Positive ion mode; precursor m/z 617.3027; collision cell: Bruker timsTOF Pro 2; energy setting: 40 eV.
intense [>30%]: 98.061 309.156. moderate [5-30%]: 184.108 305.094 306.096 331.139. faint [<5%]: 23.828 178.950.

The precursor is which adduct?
[2M+H]+
Any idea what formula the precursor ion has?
C28H41N8O8+
What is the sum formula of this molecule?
C14H20N4O4
Double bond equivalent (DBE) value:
7
Any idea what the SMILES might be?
Cc1noc(C2C(C)OCCN2C(=O)C2CCC(=O)N2C)n1
